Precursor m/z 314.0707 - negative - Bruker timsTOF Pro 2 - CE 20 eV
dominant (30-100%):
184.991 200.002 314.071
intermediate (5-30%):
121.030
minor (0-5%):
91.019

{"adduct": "[M-H]-", "formula": "C13H17NO6S", "fragments": "200.002 C7H6NO4S-, 184.991 C7H5O4S-, 121.030 C7H5O2-, 91.019 C6H3O-", "groups": "carboxylic acid, sulfonamide, benzene ring", "smiles": "CC(C)CC(NS(=O)(=O)c1cccc2c1OCO2)C(=O)O"}
